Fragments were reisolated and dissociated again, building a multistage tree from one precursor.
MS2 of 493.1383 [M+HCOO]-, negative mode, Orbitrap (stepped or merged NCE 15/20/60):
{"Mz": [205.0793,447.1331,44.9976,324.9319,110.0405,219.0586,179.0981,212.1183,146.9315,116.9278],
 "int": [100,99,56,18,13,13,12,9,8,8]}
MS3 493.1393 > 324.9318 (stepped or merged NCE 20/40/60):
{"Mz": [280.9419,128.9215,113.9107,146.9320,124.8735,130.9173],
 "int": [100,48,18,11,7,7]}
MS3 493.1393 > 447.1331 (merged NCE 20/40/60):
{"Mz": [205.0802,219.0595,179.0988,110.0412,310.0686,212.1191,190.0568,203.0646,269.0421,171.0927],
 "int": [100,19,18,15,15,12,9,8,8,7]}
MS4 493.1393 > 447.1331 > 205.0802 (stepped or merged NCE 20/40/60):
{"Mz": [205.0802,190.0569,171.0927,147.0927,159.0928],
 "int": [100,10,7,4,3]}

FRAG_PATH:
C22H26FN4O4S2- -(CH2O2)-> C21H24FN4O2S2- -(C10H11FN2O2S)-> C11H13N2S-
FORMULA	C21H25FN4O2S2
SMILES	Cc1[nH]nc(-c2c(C)sc(C)c2S(=O)(=O)N2CCN(c3ccccc3F)CC2)c1C
NAME	1-{[4-(3,4-DIMETHYL-1H-PYRAZOL-5-YL)-2,5-DIMETHYLTHIOPHEN-3-YL]SULFONYL}-4-(2-FLUOROPHENYL)PIPERAZINE
